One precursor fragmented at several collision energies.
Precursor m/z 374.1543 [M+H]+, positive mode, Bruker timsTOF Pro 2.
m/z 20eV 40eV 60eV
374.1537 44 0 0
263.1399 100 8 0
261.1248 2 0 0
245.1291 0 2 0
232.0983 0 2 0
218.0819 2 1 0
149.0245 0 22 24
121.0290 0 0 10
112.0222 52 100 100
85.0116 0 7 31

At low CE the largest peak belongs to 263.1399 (C14H19N2O3+); by high CE, 112.0222 (C5H6NS+) is largest.
- What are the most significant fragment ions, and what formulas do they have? 263.1399 C14H19N2O3+, 149.0245 C8H5O3+, 121.0290 C7H5O2+, 112.0222 C5H6NS+
- Formula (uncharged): C19H23N3O3S
- Translate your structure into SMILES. c1(C(=O)N2CCC(CN(C)Cc3scnc3C)C2)cccc(C(=O)O)c1
